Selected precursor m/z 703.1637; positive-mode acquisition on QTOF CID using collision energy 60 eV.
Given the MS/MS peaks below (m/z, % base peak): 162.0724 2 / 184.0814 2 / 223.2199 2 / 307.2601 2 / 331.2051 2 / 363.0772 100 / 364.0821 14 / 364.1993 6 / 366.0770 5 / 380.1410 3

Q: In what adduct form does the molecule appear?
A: [2M+Na]+
Q: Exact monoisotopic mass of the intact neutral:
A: 340.0869
Q: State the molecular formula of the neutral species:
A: C13H16F4N2O2S
Q: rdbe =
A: 5
Q: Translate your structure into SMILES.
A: CNS(=O)(=O)c1ccc(N2CCCC(C(F)(F)F)C2)c(F)c1
